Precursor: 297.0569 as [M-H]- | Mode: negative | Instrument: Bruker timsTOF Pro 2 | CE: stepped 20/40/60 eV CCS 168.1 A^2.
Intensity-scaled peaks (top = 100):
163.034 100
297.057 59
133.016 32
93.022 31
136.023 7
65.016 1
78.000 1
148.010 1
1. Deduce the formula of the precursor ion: C13H9N6OS-
2. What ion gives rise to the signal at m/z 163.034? C8H7N2S-
3. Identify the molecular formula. C13H10N6OS
4. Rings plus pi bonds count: 12
5. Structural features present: amide; nitrile; benzene ring; thiazole
6. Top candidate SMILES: Cc1ccc2nc(NC(=O)Cn3cnc(C#N)n3)sc2c1
7. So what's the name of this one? 2-(3-cyano-1H-1,2,4-triazol-1-yl)-N-(6-methyl-1,3-benzothiazol-2-yl)acetamide
